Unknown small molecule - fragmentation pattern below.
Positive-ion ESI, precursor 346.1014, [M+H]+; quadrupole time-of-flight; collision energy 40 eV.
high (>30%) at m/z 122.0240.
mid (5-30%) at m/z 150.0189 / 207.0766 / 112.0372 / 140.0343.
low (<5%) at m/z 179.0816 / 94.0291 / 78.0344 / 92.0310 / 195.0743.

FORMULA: C14H14F3N3O4
SMILES: CN(C(=O)c1ccc(C(=O)O)cn1)C1CCN(CC(F)(F)F)C1=O
